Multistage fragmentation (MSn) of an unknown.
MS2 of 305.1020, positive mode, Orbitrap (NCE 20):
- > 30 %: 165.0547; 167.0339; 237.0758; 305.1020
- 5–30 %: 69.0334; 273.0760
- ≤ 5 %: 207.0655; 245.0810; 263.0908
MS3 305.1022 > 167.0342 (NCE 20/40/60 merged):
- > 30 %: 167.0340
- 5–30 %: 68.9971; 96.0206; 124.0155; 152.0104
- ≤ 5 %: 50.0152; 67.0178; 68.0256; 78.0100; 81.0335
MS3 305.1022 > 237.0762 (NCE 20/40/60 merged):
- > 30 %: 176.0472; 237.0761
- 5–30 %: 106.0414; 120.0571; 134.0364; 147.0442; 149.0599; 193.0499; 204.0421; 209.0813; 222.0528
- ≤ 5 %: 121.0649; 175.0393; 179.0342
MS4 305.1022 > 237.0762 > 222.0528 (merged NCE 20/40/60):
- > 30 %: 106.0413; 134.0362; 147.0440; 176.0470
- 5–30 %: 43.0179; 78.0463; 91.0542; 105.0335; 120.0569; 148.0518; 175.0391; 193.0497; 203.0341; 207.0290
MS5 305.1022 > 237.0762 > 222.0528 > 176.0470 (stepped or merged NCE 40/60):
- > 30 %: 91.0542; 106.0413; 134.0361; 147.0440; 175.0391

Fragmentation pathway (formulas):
C16H17O6+ -(C8H10O2)-> C8H7O4+
C16H17O6+ -(C4H4O)-> C12H13O5+ -(CH3)-> C11H10O5+ -(CH2O2)-> C10H8O3+
{"adduct": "[M+H]+", "formula": "C16H16O6", "class": "Benzofurans", "smiles": "COC1=CC(=O)CC(C)C12Oc1cc(OC)cc(O)c1C2=O"}
